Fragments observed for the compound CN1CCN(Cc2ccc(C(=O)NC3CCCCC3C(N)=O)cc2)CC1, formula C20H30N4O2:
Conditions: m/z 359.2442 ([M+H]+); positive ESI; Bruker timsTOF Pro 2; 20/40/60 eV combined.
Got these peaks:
(91.0548 11) [C7H7+]
(99.0925 5) [C5H11N2+]
(106.0659 22) [C7H8N+]
(119.0496 5) [C8H7O+]
(132.0454 6) [C8H6NO+]
(134.0609 18) [C8H8NO+]
(186.1285 5) [C13H16N+]
(196.1130 9) [C14H14N+]
(214.1243 7) [C14H16NO+]
(217.1350 7) [C13H17N2O+]
(231.1497 4) [C14H19N2O+]
(241.1341 5) [C15H17N2O+]
(242.1199 8) [C15H16NO2+]
(259.1448 19) [C15H19N2O2+]
(342.2180 56) [C20H28N3O2+]
(359.2440 100) [C20H31N4O2+]
Collision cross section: 199.2
